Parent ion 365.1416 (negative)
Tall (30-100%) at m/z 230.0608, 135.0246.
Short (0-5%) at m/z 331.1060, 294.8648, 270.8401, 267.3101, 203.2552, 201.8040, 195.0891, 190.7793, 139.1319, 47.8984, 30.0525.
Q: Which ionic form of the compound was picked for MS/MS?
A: [M-H]-
Q: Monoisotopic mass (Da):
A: 366.1492
Q: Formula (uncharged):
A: C20H19FN4O2
Q: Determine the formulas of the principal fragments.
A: 135.0246 C8H4FO-
Q: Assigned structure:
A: Cc1cc(N2CC3C(C2)C3NC(=O)c2cc3cc(F)ccc3o2)nc(C)n1
Q: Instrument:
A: Bruker timsTOF Pro 2
Q: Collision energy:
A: 20 eV
Q: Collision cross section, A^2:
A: 212.4
